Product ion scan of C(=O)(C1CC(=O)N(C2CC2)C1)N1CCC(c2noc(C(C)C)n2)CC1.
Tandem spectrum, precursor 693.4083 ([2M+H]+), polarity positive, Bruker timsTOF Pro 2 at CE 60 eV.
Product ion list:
above 30% of base peak: m/z 278.1504 [C14H20N3O3+] / 318.1816 [C17H24N3O3+]
5-30%: m/z 70.0652 [C4H8N+] / 196.1450 [C10H18N3O+] / 222.1238 [C11H16N3O2+] / 290.1500 [C15H20N3O3+] / 343.1753
